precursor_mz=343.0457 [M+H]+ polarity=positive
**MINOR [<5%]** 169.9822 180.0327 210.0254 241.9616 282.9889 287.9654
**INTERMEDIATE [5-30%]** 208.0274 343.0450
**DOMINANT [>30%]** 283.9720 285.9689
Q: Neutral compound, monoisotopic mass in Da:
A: 342.0376
Q: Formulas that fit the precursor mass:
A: C8H18ClF2N2O4PS (+0.8 ppm), C16H14ClF2O2P (-1.1 ppm), C13H15ClN4OS2 (+2.5 ppm); 126 CHNOPSFCl formulas within 10 ppm
Q: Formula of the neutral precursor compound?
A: C13H15ClN4OS2
Q: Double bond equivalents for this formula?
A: 8
Q: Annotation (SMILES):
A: Clc1ccccc1Nc1nnc(SCC(=O)NC(C)C)s1
Q: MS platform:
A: Bruker timsTOF Pro 2
Q: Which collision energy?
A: 20 eV
Q: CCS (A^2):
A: 180.6
